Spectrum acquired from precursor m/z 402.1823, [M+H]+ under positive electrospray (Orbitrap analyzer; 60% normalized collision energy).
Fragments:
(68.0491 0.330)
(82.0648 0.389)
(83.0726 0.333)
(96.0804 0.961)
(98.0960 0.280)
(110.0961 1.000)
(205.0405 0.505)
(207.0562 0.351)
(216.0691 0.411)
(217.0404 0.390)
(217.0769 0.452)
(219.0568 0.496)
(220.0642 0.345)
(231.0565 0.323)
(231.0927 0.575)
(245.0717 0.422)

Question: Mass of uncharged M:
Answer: 401.1751
Question: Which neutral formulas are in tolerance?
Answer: C21H24FN3O4 (-0.2 ppm), C17H29ClN5O2P (+0.7 ppm), C22H28NO4P (-1.4 ppm), C15H25FN7O3P (+2.4 ppm), C17H33Cl2NO5 (+3.6 ppm); 53 CHNOPSFCl formulas within 5 ppm
Question: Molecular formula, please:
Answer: C21H24FN3O4
Question: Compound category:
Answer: Quinoline carboxylic acids
Question: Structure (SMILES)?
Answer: COc1c(N2CC3CCCNC3C2)c(F)cc2c(=O)c(C(=O)O)cn(C3CC3)c12
Question: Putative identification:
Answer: Moxifloxacin
